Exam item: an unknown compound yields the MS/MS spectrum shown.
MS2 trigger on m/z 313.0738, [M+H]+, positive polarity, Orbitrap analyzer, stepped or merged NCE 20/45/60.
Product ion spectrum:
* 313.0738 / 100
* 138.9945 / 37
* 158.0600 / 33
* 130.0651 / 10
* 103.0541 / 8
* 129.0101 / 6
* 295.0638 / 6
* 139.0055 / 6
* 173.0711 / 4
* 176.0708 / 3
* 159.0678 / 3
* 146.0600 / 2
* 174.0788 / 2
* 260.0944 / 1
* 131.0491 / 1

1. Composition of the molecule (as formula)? C17H13ClN2O2
2. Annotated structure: O=C(NCc1cncc(-c2ccco2)c1)c1cccc(Cl)c1
